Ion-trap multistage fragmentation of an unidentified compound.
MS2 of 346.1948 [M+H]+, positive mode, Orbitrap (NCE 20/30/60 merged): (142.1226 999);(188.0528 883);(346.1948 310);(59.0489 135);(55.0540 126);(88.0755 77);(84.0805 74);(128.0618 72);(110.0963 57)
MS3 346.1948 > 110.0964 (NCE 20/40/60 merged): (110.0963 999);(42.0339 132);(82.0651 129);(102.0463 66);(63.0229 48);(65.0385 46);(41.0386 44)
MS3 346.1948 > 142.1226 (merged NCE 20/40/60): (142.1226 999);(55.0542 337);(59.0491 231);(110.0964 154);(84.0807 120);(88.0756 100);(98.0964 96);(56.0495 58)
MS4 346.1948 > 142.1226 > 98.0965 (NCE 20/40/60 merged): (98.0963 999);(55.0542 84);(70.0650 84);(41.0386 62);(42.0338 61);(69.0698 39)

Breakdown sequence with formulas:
C19H28N3OS+ -(C12H16N2OS)-> C7H12N+
C19H28N3OS+ -(C11H12N2S)-> C8H16NO+ -(C2H4O)-> C6H12N+
Q: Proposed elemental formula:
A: C19H27N3OS
Q: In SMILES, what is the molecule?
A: COCCN1CCC(NCc2ccc(-c3scnc3C)cc2)CC1
